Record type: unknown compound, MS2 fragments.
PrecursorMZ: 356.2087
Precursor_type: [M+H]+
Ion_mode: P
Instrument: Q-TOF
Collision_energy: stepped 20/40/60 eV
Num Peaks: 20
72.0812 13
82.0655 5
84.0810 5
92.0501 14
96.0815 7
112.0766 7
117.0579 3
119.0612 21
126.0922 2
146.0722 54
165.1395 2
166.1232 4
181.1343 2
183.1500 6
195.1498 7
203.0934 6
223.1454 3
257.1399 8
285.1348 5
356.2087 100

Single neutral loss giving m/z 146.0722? C11H18N2O2
Best-fit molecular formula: C19H25N5O2
Key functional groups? amide, piperidine, pyrrolidine, pyrazole
Structure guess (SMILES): O=C(Cn1cc(-n2cccc2)cn1)N1CCC(C(=O)N2CCCC2)CC1
Record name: 2-[4-(1H-pyrrol-1-yl)-1H-pyrazol-1-yl]-1-[4-(pyrrolidine-1-carbonyl)piperidin-1-yl]ethan-1-one
